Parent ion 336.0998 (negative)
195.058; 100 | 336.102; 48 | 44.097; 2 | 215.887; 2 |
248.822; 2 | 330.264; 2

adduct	[M-H]-
candidate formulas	C11H15N9O2S (+0.4 ppm), C17H20ClNO4 (-3.0 ppm), C9H21ClFN3O7 (+5.5 ppm), C13H15F4N3O3 (+6.3 ppm); 70 CHNOPSFCl formulas within 10 ppm
formula	C17H20ClNO4
fragments	195.058 C11H12ClO-
smiles	O=C(O)C1CC1C(=O)NCC1(c2ccc(Cl)cc2)CCOCC1
instrument	Bruker timsTOF Pro 2
collision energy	stepped 20/40/60 eV
